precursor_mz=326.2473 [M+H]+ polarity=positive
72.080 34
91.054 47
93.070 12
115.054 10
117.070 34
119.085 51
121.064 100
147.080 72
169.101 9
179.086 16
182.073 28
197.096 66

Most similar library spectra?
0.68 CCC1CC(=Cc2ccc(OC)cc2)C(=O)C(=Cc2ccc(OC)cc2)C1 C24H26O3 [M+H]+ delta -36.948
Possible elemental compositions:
C12H29F2N7O (-0.4 ppm), C22H31NO (-1.7 ppm), C17H31F4N (+2.3 ppm), C14H33ClFN5 (-2.5 ppm); 5 CHNOPSFCl formulas within 5 ppm
Formula:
C22H31NO
Note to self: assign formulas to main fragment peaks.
197.096 C14H13O+, 147.080 C10H11O+, 121.064 C8H9O+
Which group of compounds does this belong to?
Diphenylmethanes
Annotated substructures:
phenol, tertiary amine, benzene ring
So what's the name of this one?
tolterodine
Connectivity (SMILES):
Cc1ccc(O)c(C(CCN(C(C)C)C(C)C)c2ccccc2)c1
Which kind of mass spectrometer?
Orbitrap ID-X
Energy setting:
NCE 60%
